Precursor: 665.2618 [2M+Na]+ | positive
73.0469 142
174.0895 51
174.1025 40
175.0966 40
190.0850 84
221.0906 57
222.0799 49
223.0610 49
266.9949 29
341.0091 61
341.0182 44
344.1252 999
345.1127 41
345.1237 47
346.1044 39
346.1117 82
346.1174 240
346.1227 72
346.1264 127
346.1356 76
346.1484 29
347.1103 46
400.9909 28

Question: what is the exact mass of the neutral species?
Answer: 321.1356
Question: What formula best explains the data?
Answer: C15H20ClN5O
Question: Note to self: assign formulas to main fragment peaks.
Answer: 222.0799 C11H13ClN3+; 174.1025 C10H12N3+
Question: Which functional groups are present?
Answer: amide; pyrrolidine; pyrazole; aryl chloride
Question: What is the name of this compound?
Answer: 2-(4-chloro-3,5-dimethyl-1H-pyrazol-1-yl)-1-{2-[(1H-pyrazol-1-yl)methyl]pyrrolidin-1-yl}ethan-1-one
Question: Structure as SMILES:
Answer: Cc1nn(CC(=O)N2CCCC2Cn2cccn2)c(C)c1Cl
Question: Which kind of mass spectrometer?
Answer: Bruker timsTOF Pro 2
Question: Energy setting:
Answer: 60 eV
Question: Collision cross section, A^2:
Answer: 239.1
